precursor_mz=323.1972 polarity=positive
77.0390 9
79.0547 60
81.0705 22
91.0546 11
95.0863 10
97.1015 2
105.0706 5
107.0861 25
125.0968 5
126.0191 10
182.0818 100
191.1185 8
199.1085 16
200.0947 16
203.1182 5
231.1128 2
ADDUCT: [M+H]+
FORMULA: C17H26N2O4
SMILES: CC(C)(C)OCc1cc(C(=O)NC2CCOC23CCCC3)no1
NAME: 5-[(tert-butoxy)methyl]-N-{1-oxaspiro[4.4]nonan-4-yl}-1,2-oxazole-3-carboxamide
INSTRUMENT: Bruker timsTOF Pro 2
COLLISION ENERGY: 40 eV
CCS: 185.8
